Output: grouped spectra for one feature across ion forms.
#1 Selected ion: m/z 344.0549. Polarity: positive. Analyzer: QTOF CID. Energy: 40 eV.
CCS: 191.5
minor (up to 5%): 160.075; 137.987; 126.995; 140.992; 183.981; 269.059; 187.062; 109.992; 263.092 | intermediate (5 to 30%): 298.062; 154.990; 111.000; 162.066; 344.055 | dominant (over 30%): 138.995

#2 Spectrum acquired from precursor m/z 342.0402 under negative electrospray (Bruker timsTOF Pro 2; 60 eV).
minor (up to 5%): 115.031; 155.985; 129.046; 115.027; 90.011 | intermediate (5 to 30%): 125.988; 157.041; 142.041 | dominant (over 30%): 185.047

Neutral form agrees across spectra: 343.0476 from 344.0549 as [M+H]+; 343.0475 from 342.0402 as [M-H]-.
Q: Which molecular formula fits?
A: C15H10ClN5O3
Q: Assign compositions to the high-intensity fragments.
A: from the [M+H]+ precursor, 298.062 C15H11ClN4O+, 138.995 C7H4ClO+, 111.000 C6H4Cl+
Q: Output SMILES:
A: O=C(Nc1ccc(-c2nnc[nH]2)cc1)c1cc(Cl)cc([N+](=O)[O-])c1
